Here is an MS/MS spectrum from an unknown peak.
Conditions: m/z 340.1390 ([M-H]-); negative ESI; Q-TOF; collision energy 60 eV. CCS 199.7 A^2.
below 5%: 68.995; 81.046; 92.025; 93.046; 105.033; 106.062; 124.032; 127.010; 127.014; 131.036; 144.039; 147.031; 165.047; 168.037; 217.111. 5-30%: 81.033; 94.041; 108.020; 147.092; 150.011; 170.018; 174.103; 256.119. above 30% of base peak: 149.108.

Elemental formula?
C15H18F3N5O
Elucidated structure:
O=C(Nc1ccn(CC(F)(F)F)n1)c1cc(C2CCCCC2)n[nH]1
